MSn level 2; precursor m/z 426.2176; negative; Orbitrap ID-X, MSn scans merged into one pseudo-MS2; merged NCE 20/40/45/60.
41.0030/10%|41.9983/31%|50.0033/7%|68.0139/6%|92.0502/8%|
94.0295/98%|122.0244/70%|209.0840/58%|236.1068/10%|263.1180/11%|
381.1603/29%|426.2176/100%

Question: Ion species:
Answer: [M-H]-
Question: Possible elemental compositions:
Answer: C19H33N5O4S (-1.1 ppm), C17H27F2N9O2 (-1.6 ppm), C27H29N3O2 (-2.6 ppm), C19H36ClF2N3OS (+3.1 ppm), C21H35Cl2N5 (-4.9 ppm); 45 CHNOPSFCl formulas within 5 ppm
Question: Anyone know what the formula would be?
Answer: C27H29N3O2
Question: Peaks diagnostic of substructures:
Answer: 41.9983 = cyanate
Question: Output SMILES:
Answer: Cc1ccccc1C(=O)Nc1ccc(C(=O)N2CCCC(N(C)C)c3ccccc32)cc1
Question: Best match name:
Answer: Mozavaptan
